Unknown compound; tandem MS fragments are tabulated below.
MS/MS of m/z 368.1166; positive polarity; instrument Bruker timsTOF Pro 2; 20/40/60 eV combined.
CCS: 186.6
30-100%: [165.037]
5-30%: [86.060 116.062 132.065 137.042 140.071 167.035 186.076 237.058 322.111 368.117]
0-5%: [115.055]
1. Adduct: [M+H]+
2. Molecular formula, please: C17H21NO6S
3. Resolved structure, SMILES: C1C(C(=O)O)OCCN1C(=O)CCS(=O)(=O)c1ccc2c(c1)CCC2
